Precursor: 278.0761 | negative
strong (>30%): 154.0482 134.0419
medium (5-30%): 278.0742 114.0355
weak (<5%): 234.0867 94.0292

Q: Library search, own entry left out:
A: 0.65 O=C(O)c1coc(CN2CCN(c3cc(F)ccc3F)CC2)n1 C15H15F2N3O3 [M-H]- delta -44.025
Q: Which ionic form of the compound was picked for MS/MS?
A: [M-H]-
Q: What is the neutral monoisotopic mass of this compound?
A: 279.0831
Q: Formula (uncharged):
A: C10H12F3N3O3
Q: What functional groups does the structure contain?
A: carboxylic acid, amide, pyrazole, trifluoromethyl
Q: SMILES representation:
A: CC(CC(=O)Nc1ccn(CC(=O)O)n1)C(F)(F)F
Q: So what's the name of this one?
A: 2-[3-(4,4,4-trifluoro-3-methylbutanamido)-1H-pyrazol-1-yl]acetic acid
Q: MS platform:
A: Bruker timsTOF Pro 2
Q: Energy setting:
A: 20/40/60 eV combined
Q: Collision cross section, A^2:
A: 163.1
